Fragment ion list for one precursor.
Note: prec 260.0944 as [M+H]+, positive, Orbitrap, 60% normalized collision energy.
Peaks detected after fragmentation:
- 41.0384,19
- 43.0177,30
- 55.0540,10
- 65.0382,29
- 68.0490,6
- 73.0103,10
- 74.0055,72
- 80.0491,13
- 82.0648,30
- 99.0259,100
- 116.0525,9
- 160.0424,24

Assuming [M+H]+, what neutral mass results? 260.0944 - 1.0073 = 259.0871 Da.
8 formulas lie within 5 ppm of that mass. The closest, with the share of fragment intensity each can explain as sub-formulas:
C6H18ClN5O2S +0.6 ppm, 43%
C12H10FN5O +0.7 ppm, 46%
C12H18FNS2 +2.5 ppm, 85%
C11H17NO4S -2.7 ppm, 100%
C9H11F2N5O2 -3.7 ppm, 46%
The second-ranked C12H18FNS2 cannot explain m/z 43.0177, whereas C11H17NO4S assigns it as C2H3O+.
Formula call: C11H17NO4S | -2.7 ppm | RDBE 4
Which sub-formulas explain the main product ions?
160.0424 C6H10NO2S+, loss of C5H8O2
99.0259 C5H7S+, loss of C6H11NO4
82.0648 C5H8N+, loss of C6H10O4S
80.0491 C5H6N+, loss of C6H12O4S
73.0103 C3H5S+, loss of C8H13NO4
65.0382 C5H5+, loss of C6H13NO4S
55.0540 C4H7+, loss of C7H11NO4S
43.0177 C2H3O+, loss of C9H15NO3S
41.0384 C3H5+, loss of C8H13NO4S
Result: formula C11H17NO4S, SMILES C1C(SC(C)=O)CC(CO)N1C(=O)OCC=C
